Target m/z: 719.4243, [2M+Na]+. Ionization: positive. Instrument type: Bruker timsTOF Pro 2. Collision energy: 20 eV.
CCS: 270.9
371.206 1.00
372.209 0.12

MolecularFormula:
C18H28N4O3
Assign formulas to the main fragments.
371.206 C18H28N4NaO3+
